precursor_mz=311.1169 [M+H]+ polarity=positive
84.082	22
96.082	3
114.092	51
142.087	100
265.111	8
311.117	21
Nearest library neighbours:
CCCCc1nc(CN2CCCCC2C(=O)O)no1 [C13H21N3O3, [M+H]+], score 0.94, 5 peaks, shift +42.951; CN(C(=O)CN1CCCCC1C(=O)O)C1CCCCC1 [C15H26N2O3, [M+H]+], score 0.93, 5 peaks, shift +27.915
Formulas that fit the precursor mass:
C16H14F4N2 (+1.0 ppm), C13H18N4O3S (-1.1 ppm), C7H17F3N4O6 (-1.3 ppm), C15H19ClN2O3 (+3.9 ppm); 47 CHNOPSFCl formulas within 10 ppm
Give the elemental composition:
C15H19ClN2O3
Deduced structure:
O=C(CCN1CCCC1(C)C(=O)O)Nc1ccc(Cl)cc1
Name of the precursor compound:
1-{2-[(4-chlorophenyl)carbamoyl]ethyl}-2-methylpyrrolidine-2-carboxylic acid
MS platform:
Bruker timsTOF Pro 2
Collision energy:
20/40/60 eV combined
Collision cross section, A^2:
175.9
